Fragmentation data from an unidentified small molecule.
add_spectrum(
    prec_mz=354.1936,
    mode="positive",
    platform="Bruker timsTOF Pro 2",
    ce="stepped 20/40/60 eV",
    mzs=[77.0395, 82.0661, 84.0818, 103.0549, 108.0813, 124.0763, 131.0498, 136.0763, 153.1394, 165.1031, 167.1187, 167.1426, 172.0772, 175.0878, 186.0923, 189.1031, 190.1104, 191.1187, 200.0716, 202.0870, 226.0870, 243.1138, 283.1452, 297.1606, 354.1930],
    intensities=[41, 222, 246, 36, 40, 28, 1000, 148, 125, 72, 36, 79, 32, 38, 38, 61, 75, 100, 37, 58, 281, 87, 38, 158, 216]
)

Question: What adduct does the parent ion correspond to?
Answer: [M+H]+
Question: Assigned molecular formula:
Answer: C19H23N5O2
Question: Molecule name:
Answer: N-[(1-benzofuran-2-yl)methyl]-N,5-dimethyl-1-(piperidin-4-yl)-1H-1,2,3-triazole-4-carboxamide
Question: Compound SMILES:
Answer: Cc1c(C(=O)N(C)Cc2cc3ccccc3o2)nnn1C1CCNCC1
